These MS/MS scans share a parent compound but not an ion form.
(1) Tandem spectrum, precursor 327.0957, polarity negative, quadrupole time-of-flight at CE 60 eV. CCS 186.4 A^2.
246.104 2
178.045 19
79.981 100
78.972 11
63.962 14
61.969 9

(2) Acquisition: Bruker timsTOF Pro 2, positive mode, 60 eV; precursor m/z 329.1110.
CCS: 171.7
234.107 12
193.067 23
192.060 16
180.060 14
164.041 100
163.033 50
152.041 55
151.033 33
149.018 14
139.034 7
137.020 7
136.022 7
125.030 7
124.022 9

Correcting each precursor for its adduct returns 328.1030 from 327.0957 as [M-H]-, 328.1037 from 329.1110 as [M+H]+.
Composition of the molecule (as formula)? C13H20N4O2S2
Annotate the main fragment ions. from the [M+H]+ precursor, 192.060 C9H10N3S+; 164.041 C8H8N2S+; 163.033 C8H7N2S+; 151.033 C7H7N2S+; 149.018 C7H5N2S+
Q: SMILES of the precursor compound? Cc1nc(NCC(C)(C)CS(N)(=O)=O)c2c(C)csc2n1
